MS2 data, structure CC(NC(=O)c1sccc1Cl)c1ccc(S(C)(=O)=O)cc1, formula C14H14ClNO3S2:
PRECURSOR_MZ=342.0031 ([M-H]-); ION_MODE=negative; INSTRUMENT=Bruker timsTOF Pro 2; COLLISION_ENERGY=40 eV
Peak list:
strong (>30%): 116.9570 155.0167
medium (5-30%): 139.9920
